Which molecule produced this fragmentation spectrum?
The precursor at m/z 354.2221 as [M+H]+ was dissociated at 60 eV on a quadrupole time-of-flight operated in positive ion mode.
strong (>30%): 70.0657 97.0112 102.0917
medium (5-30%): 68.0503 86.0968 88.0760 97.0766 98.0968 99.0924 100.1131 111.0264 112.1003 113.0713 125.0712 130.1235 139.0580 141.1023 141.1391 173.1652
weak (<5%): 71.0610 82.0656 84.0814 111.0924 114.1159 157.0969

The [M+H]+ assignment implies a neutral mass of 354.2221 - 1.0073 = 353.2148 Da.
Formula: C18H31N3O2S, +3.2 ppm, RDBE 5 (one of 28 candidates at 10 ppm).
Fragment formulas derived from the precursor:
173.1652 C9H21N2O+, loss of C9H11NOS
141.1391 C8H17N2+, loss of C10H15NO2S
141.1023 C7H13N2O+, loss of C11H19NOS
112.1003 C6H12N2+, loss of C12H20NO2S
102.0917 C5H12NO+, loss of C13H20N2OS
98.0968 C6H12N+, loss of C12H20N2O2S
70.0657 C4H8N+, loss of C14H24N2O2S
Substructures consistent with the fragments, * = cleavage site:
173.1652 *N1CCN(CCOC)C(CC)C1
141.1391 *CCN1CCN(*)CC1CC
112.1003 *N1CCN(*)C(CC)C1
102.0917 *CCN(*)CCOC
The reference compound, CCC1CN(C(=O)NCC(C)(C)c2cccs2)CCN1CCOC, has the formula C18H31N3O2S.
